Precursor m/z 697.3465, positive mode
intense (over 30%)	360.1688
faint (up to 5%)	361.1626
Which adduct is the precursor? [2M+Na]+
Best-fit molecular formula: C20H23N3O2
Which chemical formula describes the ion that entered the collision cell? C40H46N6NaO4+
MS2 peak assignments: 360.1688 C20H23N3NaO2+
MS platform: Bruker timsTOF Pro 2
Energy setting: 20 eV
CCS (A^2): 259.5
